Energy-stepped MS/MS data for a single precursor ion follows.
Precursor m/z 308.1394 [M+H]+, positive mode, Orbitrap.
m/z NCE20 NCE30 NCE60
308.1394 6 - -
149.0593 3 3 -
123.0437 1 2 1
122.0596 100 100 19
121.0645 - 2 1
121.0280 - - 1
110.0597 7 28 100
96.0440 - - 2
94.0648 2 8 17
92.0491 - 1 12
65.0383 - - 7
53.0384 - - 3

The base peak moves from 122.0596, C7H8NO+, at the lowest energy to 110.0597, C6H8NO+, at the highest.
Q: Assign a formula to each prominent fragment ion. 122.0596 C7H8NO+, 110.0597 C6H8NO+, 94.0648 C6H8N+, 92.0491 C6H6N+. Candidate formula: C18H17N3O2. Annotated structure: COc1ncccc1CN(C)C(=O)c1nccc2ccccc12. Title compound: N-[(2-METHOXYPYRIDIN-3-YL)METHYL]-N-METHYLISOQUINOLINE-1-CARBOXAMIDE.
